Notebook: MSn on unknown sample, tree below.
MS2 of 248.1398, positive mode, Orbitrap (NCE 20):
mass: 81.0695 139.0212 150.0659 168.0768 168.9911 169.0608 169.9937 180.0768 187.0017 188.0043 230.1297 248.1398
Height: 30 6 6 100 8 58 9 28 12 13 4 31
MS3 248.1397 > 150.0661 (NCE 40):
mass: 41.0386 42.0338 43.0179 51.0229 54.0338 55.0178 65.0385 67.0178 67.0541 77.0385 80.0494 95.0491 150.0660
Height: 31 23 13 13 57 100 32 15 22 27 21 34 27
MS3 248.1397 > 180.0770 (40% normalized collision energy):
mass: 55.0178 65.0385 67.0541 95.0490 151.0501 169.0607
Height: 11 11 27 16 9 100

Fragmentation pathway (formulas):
C13H18N3O2+ -(C6H10O)-> C7H8N3O+
C13H18N3O2+ -(C5H8)-> C8H10N3O2+
1. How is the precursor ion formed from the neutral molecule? [M+H-H2O]+
2. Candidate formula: C13H19N3O3
3. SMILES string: Cc1n[nH]c(=O)c(C(=O)NCC2CCCC2O)c1C
